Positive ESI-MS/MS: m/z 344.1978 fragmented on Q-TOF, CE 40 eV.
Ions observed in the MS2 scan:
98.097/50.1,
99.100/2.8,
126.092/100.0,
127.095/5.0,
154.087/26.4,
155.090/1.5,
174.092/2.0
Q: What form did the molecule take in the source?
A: [M+H]+
Q: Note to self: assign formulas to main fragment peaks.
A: 154.087 C8H12NO2+; 126.092 C7H12NO+; 98.097 C6H12N+
Q: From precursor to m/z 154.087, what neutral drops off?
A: C11H14N2O
Q: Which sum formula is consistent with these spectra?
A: C19H25N3O3
Q: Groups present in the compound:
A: amide; lactam; methoxy; benzene ring; indole
Q: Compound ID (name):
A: N-[2-(5-methoxy-1H-indol-3-yl)ethyl]-2-(2-oxoazepan-1-yl)acetamide
Q: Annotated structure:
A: COc1ccc2[nH]cc(CCNC(=O)CN3CCCCCC3=O)c2c1
